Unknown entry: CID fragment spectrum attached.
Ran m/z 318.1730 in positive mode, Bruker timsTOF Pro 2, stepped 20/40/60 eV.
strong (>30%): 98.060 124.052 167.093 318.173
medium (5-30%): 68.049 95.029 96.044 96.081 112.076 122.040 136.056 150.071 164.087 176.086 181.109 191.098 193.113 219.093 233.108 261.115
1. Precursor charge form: [M+H]+
2. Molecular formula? C16H20FN5O
3. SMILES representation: Cc1c(C(=O)N2CCN(c3cccc(F)c3)CC2C)nnn1C
